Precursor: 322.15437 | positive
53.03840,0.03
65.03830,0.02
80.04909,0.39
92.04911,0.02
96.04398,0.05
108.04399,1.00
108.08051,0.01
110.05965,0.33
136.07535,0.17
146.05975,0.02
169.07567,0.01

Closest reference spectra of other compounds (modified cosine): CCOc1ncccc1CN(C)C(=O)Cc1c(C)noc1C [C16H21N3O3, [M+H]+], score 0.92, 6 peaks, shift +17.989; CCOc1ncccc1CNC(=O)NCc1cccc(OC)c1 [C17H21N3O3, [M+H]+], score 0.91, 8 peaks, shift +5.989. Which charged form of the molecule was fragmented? [M+H]+. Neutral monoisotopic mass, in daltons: 321.1477. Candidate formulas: C16H23ClF3N (-0.1 ppm), C9H17F2N9O2 (-0.7 ppm), C19H19N3O2 (-2.0 ppm); 17 CHNOPSFCl formulas within 5 ppm. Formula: C19H19N3O2. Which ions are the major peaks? 136.07535 C8H10NO+; 110.05965 C6H8NO+; 108.04399 C6H6NO+; 96.04398 C5H6NO+; 80.04909 C5H6N+. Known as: N-[(2-ETHOXYPYRIDIN-3-YL)METHYL]-N-METHYLQUINOLINE-2-CARBOXAMIDE. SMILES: CCOc1ncccc1CN(C)C(=O)c1ccc2ccccc2n1. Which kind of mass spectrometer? Orbitrap ID-X. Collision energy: NCE 60%.
